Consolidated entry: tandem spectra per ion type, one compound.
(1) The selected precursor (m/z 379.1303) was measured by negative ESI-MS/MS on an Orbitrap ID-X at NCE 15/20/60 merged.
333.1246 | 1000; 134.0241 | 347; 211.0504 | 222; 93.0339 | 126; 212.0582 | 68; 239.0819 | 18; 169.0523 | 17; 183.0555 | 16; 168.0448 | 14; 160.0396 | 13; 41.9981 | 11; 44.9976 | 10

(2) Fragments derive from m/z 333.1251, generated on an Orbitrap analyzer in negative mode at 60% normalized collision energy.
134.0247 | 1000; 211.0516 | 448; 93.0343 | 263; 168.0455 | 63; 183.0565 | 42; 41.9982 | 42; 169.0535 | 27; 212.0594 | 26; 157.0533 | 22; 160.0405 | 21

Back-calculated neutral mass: 334.1321 from 379.1303 as [M+HCOO]-; 334.1324 from 333.1251 as [M-H]-.
formula: C20H18N2O3
fragments: from the [M+HCOO]- precursor, 333.1246 C20H17N2O3-, 211.0504 C12H7N2O2-, 134.0241 C7H4NO2-, 93.0339 C6H5O-
smiles: O=C(Nc1cccc(OCCOc2ccccc2)c1)c1cccnc1
name: N-[3-(2-phenoxyethoxy)phenyl]nicotinamide
